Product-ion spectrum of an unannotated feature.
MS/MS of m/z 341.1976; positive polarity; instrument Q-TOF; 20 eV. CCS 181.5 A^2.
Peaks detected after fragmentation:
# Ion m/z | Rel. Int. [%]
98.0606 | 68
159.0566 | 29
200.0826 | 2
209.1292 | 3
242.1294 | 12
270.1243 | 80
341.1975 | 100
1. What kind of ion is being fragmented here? [M+H]+
2. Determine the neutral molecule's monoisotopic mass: 340.1899
3. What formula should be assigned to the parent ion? C19H25N4O2+
4. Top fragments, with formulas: 270.1243 C15H16N3O2+; 159.0566 C9H7N2O+; 98.0606 C5H8NO+
5. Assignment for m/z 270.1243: C15H16N3O2+
6. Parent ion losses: C4H9N (pyrrolidine) to 270.1243
7. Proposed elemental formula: C19H24N4O2
8. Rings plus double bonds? 10
9. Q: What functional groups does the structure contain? urea; benzene ring; piperidine; pyrrolidine
10. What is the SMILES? Cc1cccc(-c2noc(C3CCN(C(=O)N4CCCC4)CC3)n2)c1
